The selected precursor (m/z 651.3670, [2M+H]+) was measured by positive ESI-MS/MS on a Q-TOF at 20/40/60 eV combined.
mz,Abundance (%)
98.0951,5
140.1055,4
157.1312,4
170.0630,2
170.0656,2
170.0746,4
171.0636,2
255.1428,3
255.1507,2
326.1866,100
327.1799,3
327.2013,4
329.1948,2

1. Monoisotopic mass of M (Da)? 325.1790
2. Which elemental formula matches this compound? C19H23N3O2
3. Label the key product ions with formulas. 326.1866 C19H24N3O2+, 140.1055 C8H14NO+
4. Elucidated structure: O=C1CCN(C(=O)Cc2ccc3cccnc3c2)CCCCCN1
